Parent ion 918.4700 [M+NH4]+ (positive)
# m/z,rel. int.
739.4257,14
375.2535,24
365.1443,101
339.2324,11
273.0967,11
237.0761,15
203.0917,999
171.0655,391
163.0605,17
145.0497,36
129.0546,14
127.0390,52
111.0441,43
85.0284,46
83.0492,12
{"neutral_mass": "900.4355", "formula": "C44H68O19", "rdbe": "11", "class": "Steroid lactones", "np_class": "Terpenoids > Steroids", "groups": "ester, lactone, alcohol, methoxy, glycoside, steroid-type tetracycle", "name": "challenge-055", "smiles": "COC1CC(OC2CCC3(C)C(CCC4C3CCC3(C)C(C5=CC(=O)OC5)C(OC(C)=O)CC43O)C2)OC(C)C1OC1OC(COC2OC(CO)C(O)C(O)C2O)C(O)C(O)C1O", "reported_from": "Nerium oleander", "instrument": "Orbitrap ID-X", "collision_energy": "NCE 20%"}
